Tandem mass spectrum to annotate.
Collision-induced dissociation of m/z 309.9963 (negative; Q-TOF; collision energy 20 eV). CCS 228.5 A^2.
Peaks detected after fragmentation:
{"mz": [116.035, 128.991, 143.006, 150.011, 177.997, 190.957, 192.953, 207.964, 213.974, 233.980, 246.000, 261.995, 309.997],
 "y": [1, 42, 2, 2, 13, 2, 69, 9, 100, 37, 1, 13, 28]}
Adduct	[M-H]-
Formula	C10H11ClFNO5S
Smiles	COCC(NS(=O)(=O)c1cccc(Cl)c1F)C(=O)O
Name	2-(3-chloro-2-fluorobenzenesulfonamido)-3-methoxypropanoic acid
